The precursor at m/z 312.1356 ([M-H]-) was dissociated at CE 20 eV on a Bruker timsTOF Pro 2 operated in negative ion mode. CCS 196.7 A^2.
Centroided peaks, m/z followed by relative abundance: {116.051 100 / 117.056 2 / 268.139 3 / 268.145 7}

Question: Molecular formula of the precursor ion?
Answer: C17H18N3O3-
Question: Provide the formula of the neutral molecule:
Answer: C17H19N3O3
Question: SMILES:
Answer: CC1(C)CCCN1C(=O)c1cc(C(=O)O)n(-c2ccccc2)n1
Question: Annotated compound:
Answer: 3-(2,2-dimethylpyrrolidine-1-carbonyl)-1-phenyl-1H-pyrazole-5-carboxylic acid
